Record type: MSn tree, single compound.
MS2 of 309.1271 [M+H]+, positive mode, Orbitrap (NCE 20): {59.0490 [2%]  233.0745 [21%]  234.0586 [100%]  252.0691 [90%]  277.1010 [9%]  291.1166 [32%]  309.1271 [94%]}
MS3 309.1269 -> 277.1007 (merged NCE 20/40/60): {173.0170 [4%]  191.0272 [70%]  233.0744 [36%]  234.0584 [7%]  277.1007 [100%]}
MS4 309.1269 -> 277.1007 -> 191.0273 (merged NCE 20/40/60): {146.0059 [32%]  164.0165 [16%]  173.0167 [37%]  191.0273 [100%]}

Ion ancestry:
C15H21N2O3S+ -(CH4O)-> C14H17N2O2S+ -(C5H10O)-> C9H7N2OS+
FORMULA: C15H20N2O3S
SMILES: CCCn1ccc2sc(C)c(C(=O)NCCOC)c2c1=O
NAME: N-(2-METHOXYETHYL)-2-METHYL-4-OXO-5-PROPYL-4H,5H-THIENO[3,2-C]PYRIDINE-3-CARBOXAMIDE
